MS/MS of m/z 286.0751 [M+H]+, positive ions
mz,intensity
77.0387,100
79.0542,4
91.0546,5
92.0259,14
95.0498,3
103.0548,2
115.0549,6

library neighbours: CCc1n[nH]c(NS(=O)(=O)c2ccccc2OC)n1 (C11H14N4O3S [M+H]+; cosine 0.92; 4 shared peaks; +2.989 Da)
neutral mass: 285.0671
candidate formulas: C13H11N5OS (-2.1 ppm), C12H15NO5S (+2.6 ppm), C10H12ClF4N3 (+7.8 ppm), C8H9ClFN9 (+8.7 ppm); 33 CHNOPSFCl formulas within 10 ppm
formula: C12H15NO5S
precursor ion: C12H16NO5S+
fragments: 92.0259 C6H4O+; 91.0546 C7H7+; 77.0387 C6H5+
diagnostic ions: 77.0387 = phenyl
groups: carboxylic acid; methoxy; sulfonamide; benzene ring
smiles: C=CCN(CC(=O)O)S(=O)(=O)c1ccccc1OC
instrument: Bruker timsTOF Pro 2
collision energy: 60 eV
ccs: 153.6
